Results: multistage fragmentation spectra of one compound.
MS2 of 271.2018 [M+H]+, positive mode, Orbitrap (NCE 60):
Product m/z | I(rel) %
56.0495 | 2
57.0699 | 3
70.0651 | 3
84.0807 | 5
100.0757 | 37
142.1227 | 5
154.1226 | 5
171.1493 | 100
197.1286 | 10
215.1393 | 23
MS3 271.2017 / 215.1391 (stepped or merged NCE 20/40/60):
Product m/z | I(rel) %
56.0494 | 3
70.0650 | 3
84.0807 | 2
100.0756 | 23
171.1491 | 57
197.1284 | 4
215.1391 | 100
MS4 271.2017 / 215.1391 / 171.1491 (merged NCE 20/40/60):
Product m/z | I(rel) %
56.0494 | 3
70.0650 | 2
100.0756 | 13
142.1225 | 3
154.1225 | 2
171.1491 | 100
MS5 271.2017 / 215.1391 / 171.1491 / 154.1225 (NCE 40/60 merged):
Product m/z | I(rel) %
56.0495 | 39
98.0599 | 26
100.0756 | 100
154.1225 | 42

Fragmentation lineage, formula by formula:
C14H27N2O3+, minus C4H8 gives C10H19N2O3+, minus CO2 gives C9H19N2O+, minus H3N gives C9H16NO+
Formula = C14H26N2O3
Smiles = CC(C)(C)OC(=O)N1CC(CCN2CCOCC2)C1
